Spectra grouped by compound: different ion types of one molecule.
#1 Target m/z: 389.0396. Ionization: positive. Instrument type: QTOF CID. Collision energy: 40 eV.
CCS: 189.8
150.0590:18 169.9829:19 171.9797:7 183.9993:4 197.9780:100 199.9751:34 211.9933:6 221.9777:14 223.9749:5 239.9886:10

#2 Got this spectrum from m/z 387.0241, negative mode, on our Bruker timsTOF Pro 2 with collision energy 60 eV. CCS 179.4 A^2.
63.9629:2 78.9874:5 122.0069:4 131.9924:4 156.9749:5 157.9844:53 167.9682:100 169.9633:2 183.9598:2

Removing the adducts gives 388.0323 from 389.0396 as [M+H]+; 388.0314 from 387.0241 as [M-H]-.
FORMULA	C15H17ClN2O4S2
FRAGMENTS	from the [M-H]- precursor, 167.9682 C7H3ClNS-, 157.9844 C6H5ClNS-, 131.9924 C7H2NS-, 122.0069 C6H4NS-, 78.9874 CH3O2S-
SMILES	CN(C(=O)CC1Sc2ccc(Cl)cc2NC1=O)C1CCS(=O)(=O)C1
